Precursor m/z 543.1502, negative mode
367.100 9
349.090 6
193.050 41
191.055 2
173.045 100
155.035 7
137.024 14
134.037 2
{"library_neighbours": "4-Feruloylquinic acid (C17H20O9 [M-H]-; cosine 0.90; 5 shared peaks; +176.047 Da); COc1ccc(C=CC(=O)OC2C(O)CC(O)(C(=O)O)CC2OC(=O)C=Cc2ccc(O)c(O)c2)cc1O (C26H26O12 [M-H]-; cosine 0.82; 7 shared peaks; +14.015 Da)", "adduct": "[M-H]-", "neutral_mass": "544.1581", "candidate_formulas": "C27H28O12 (-1.1 ppm), C18H33ClF4N4O4S2 (+1.3 ppm), C19H20F4N10O5 (+3.8 ppm); 309 CHNOPSFCl formulas within 5 ppm", "formula": "C27H28O12", "fragments": "193.050 C10H9O4-, 173.045 C7H9O5-, 155.035 C7H7O4-, 137.024 C7H5O3-", "class": "Organic oxygen compounds > Organooxygen compounds > Alcohols and polyols", "np_class": "Shikimates and Phenylpropanoids > Phenylpropanoids (C6-C3)", "groups": "carboxylic acid, ester, phenol, alcohol, methoxy, benzene ring", "smiles": "COc1cc(C=CC(=O)OC2CC(O)(C(=O)O)CC(O)C2OC(=O)C=Cc2ccc(O)c(OC)c2)ccc1O", "name": "4,5-Diferuloylquinic acid", "main_genus": "Artemisia", "instrument": "Orbitrap ID-X", "collision_energy": "30% (normalized)"}
